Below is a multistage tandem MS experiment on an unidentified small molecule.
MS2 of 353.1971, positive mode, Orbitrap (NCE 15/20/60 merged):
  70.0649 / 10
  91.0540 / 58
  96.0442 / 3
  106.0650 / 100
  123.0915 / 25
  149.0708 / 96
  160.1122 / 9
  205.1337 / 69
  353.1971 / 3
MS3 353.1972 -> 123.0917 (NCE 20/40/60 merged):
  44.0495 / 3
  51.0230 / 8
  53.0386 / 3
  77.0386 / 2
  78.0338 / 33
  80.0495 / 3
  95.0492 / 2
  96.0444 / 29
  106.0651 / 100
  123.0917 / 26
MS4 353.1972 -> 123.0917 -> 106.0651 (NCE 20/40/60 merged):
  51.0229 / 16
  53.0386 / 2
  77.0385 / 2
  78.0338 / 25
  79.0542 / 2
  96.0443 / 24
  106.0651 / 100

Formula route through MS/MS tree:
C20H25N4O2+ -(C13H14N2O2)-> C7H11N2+ -(H3N)-> C7H8N+
ADDUCT: [M+H]+
FORMULA: C20H24N4O2
SMILES: CC(NC(=O)NC1CCCN(Cc2ccccc2)C1=O)c1ccccn1
